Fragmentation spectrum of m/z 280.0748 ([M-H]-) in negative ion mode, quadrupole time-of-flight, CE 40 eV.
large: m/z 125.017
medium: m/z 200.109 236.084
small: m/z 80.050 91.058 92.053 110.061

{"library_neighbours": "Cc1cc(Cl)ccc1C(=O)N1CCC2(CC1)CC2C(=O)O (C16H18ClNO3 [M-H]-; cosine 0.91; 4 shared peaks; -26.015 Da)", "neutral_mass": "281.0819", "candidate_formulas": "C14H16ClNO3 (+0.7 ppm), C10H9F2N7O (-5.6 ppm), C15H11N3O3 (+7.2 ppm); 31 CHNOPSFCl formulas within 10 ppm", "formula": "C14H16ClNO3", "precursor_ion": "C14H15ClNO3-", "smiles": "Cc1cc(C(=O)NC2(C(=O)O)CCCC2)ccc1Cl"}
